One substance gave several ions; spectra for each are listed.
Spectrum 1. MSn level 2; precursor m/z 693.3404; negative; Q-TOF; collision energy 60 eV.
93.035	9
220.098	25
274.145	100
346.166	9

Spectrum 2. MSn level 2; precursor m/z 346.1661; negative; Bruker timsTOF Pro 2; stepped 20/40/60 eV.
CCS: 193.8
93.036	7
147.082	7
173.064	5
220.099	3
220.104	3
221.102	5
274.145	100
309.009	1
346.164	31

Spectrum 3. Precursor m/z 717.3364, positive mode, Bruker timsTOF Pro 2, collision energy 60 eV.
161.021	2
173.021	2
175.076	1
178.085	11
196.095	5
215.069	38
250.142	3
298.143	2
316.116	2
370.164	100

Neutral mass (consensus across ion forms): 347.1738 from 693.3404 as [2M-H]-; 347.1734 from 346.1661 as [M-H]-; 347.1736 from 717.3364 as [2M+Na]+
What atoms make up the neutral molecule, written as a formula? C19H25NO5. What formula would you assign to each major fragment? from the [2M-H]- precursor, 346.166 C19H24NO5-; 274.145 C16H20NO3-; 220.098 C12H14NO3-; 93.035 C6H5O-. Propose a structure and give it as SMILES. O=C(O)CCN(C(=O)c1ccccc1OCC1CC1)C1CCOCC1.
